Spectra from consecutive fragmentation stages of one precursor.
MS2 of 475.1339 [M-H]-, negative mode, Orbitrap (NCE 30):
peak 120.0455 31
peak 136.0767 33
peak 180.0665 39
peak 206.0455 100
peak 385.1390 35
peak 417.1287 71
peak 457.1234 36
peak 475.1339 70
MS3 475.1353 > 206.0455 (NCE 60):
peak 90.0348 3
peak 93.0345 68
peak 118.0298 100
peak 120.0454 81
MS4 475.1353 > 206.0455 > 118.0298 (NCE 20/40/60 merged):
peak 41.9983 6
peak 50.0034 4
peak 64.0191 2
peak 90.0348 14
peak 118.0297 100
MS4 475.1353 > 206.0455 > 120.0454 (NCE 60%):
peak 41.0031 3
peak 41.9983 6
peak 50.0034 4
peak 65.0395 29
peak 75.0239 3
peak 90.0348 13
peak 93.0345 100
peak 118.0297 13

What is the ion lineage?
C22H23N2O10- -(C12H15NO6)-> C10H8NO4- -(C3H4O3)-> C7H4NO-
C22H23N2O10- -(C12H15NO6)-> C10H8NO4- -(C3H2O3)-> C7H6NO-
What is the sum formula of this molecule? C22H24N2O10
Which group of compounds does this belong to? Organic acids and derivatives > Carboxylic acids and derivatives > Tetracarboxylic acids and derivatives
Write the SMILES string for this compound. O=C(O)CN(CC(=O)O)c1ccccc1OCCOc1ccccc1N(CC(=O)O)CC(=O)O
Identity: BAPTA
